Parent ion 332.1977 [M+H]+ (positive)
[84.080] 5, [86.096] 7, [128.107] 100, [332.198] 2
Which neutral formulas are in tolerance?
C11H25N9OS (+0.4 ppm), C10H27ClFN7O2 (+1.6 ppm), C18H25N3O3 (+2.5 ppm), C12H27F2N3O5 (-4.4 ppm), C14H29F3NO2P (+4.9 ppm); 13 CHNOPSFCl formulas within 5 ppm
Based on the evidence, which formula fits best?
C18H25N3O3
Major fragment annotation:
128.107 C7H14NO+, 86.096 C5H12N+, 84.080 C5H10N+
In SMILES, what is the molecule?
N1(c2ccccc2NC(=O)CN2CCCOC(C)C2)CCCC1=O
Instrument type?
Orbitrap ID-X
Energy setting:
30% (normalized)
